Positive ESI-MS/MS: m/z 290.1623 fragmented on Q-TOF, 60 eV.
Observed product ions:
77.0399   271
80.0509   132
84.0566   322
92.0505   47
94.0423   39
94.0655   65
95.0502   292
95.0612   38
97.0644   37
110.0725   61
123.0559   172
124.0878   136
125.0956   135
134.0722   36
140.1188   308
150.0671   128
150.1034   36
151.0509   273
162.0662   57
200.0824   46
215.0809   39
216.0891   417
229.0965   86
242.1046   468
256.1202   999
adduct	[M+H]+
fragments	256.1202 C13H14N5O+, 242.1046 C12H12N5O+, 216.0891 C10H10N5O+
formula	C14H19N5O2
rdbe	8
smiles	Cc1n[nH]c(=O)c(C(=O)Nc2cc(C(C)(C)C)n[nH]2)c1C
